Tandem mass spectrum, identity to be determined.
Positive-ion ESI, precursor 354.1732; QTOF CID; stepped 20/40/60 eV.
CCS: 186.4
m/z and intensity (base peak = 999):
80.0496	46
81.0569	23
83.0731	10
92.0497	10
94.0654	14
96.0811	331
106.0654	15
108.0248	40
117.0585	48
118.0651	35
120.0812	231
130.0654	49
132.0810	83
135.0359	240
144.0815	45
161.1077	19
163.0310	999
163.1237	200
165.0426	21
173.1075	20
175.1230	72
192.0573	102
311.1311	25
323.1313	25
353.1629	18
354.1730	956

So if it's [M+H]+, the molecule itself is 354.1732 - 1.0073 = 353.1659 Da.
45 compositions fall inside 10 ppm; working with C19H20FN5O (+2.1 ppm; RDBE 12).
Major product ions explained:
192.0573 C9H7FN3O+, loss of C10H14N2
175.1230 C11H15N2+, loss of C8H6FN3O
163.0310 C8H4FN2O+, loss of C11H17N3
135.0359 C7H4FN2+, loss of C12H17N3O
132.0810 C9H10N+, loss of C10H11FN4O
130.0654 C9H8N+, loss of C10H13FN4O
120.0812 C8H10N+, loss of C11H11FN4O
96.0811 C6H10N+, loss of C13H11FN4O
80.0496 C5H6N+, loss of C14H15FN4O
Proposed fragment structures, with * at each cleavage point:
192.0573 *CNC(=O)c1cc(F)cc2[nH]cnc12
175.1230 *CC1CCN(C)C1c1cccnc1
163.0310 *C(=O)c1cc(F)cc2[nH]cnc12
135.0359 *c1cc(F)cc2[nH]cnc12
The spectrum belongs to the C19H20FN5O compound CN1CCC(CNC(=O)c2cc(F)cc3[nH]cnc23)C1c1cccnc1.
